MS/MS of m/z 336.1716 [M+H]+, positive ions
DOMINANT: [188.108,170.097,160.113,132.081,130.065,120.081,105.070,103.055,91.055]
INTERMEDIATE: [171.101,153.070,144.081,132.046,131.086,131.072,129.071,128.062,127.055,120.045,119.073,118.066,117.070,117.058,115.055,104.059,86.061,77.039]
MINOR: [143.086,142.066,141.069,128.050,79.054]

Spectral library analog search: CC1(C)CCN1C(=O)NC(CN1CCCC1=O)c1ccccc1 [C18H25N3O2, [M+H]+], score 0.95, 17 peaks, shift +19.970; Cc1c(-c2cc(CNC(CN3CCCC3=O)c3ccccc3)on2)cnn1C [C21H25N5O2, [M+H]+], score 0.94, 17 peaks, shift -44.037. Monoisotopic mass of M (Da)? 335.1634. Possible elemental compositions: C17H22FN3O3 (-0.6 ppm), C20H21N3O2 (+2.8 ppm), C14H23F2N3O4 (-4.0 ppm), C12H25N5O4S (+4.8 ppm); 36 CHNOPSFCl formulas within 10 ppm. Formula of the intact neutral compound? C20H21N3O2. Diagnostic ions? 91.055 = benzyl/tropylium. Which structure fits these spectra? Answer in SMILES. c1ccc2oc(CNC(CN3CCCC3=O)c3ccccc3)nc2c1. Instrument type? Bruker timsTOF Pro 2. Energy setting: 60 eV. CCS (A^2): 181.8.
